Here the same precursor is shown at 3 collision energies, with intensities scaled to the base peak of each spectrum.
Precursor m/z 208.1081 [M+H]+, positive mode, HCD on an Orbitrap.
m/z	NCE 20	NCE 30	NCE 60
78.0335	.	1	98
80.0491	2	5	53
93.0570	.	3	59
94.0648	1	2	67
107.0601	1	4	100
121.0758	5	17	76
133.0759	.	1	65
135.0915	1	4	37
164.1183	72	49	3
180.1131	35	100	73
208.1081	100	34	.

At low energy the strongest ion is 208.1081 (C10H14N3O2+), but at high energy 107.0601 (C6H7N2+) outgrows it.
Assigned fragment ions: 180.1131 C9H14N3O+, 164.1183 C9H14N3+, 135.0915 C8H11N2+, 133.0759 C8H9N2+, 121.0758 C7H9N2+, 107.0601 C6H7N2+, 80.0491 C5H6N+, 78.0335 C5H4N+
Empirical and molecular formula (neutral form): C10H13N3O2
What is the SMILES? O=C(O)c1cc(N2CCNCC2)ccn1
